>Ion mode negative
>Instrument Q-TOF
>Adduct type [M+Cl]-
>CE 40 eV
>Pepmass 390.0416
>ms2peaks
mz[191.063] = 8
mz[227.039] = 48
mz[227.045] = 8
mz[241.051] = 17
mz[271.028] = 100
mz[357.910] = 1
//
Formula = C18H14ClN3O3
Smiles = Cc1cc(C(=O)Nc2ccccc2NC(=O)c2ccc(Cl)cc2)on1
